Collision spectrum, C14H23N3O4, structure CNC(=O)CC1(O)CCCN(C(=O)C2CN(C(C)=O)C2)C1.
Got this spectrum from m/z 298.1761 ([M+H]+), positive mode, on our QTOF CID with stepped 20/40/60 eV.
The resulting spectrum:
96.0810 (879, C6H10N+), 112.0758 (144, C6H10NO+), 124.0761 (196, C7H10NO+), 136.0763 (209, C8H10NO+), 138.0923 (240, C8H12NO+), 155.1186 (555, C8H15N2O+), 167.1180 (295, C9H15N2O+), 185.1292 (999, C9H17N2O2+), 209.1289 (188, C11H17N2O2+), 257.1510 (146), 280.1669 (201, C14H22N3O3+), 298.1760 (865, C14H24N3O4+)
Collision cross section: 158.5
